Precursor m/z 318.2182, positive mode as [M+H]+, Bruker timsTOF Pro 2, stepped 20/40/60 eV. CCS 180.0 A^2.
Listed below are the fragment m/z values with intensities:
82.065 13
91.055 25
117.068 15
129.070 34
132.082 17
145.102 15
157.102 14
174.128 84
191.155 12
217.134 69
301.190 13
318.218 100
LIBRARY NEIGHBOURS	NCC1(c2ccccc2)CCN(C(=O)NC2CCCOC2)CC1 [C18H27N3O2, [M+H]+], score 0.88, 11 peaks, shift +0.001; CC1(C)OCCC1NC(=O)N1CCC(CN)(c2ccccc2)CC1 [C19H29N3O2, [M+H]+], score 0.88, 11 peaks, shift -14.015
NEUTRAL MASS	317.2103
FORMULA	C18H27N3O2
FRAGMENTS	217.134 C13H17N2O+; 174.128 C12H16N+; 132.082 C9H10N+; 129.070 C10H9+; 91.055 C7H7+
SMILES	NCC1(c2ccccc2)CCN(C(=O)NCC2CCCO2)CC1
